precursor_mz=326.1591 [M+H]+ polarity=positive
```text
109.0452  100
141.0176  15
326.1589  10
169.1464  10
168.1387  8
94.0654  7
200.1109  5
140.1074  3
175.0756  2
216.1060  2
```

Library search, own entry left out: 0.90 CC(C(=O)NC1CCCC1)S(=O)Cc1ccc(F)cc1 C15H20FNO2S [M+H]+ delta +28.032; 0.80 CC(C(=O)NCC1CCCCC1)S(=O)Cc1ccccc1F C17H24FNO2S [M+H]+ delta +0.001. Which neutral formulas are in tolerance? C14H25F2NO3S (-1.5 ppm), C17H24FNO2S (+2.0 ppm), C14H22F3NO4 (+5.3 ppm), C20H23NOS (+5.5 ppm), C14H28FNO2S2 (-8.4 ppm); 30 CHNOPSFCl formulas within 10 ppm. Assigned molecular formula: C17H24FNO2S. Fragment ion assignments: 200.1109 C10H18NOS+; 169.1464 C10H19NO+; 168.1387 C10H18NO+; 141.0176 C7H6FS+; 140.1074 C8H14NO+; 109.0452 C7H6F+; 94.0654 C6H8N+. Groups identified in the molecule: amide, benzene ring, aryl fluoride. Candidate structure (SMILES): C(NC(=O)C(C)S(=O)Cc1ccc(F)cc1)C1CCCCC1. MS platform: Bruker timsTOF Pro 2. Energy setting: 20 eV. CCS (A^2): 176.8.
